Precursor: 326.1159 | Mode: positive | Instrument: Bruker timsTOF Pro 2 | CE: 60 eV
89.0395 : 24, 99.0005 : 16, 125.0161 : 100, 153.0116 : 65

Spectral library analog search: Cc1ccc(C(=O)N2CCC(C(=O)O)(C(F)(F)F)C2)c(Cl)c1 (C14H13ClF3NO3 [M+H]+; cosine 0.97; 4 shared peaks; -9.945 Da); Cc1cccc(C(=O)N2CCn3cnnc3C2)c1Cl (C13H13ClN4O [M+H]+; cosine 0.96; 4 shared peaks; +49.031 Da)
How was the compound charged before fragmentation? [M+H]+
Which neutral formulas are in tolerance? C16H20ClNO4 (+1.7 ppm), C16H21Cl2N3 (-8.1 ppm), C13H24ClNO4S (-8.7 ppm); 56 CHNOPSFCl formulas within 10 ppm
Give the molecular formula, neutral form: C16H20ClNO4
Fragmentation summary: 153.0116 C8H6ClO+; 125.0161 C7H6Cl+; 89.0395 C7H5+
Connectivity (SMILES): Cc1ccc(C(=O)N(CCC(=O)O)CC2CCCO2)c(Cl)c1
Proposed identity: 3-[1-(2-chloro-4-methylphenyl)-N-[(oxolan-2-yl)methyl]formamido]propanoic acid
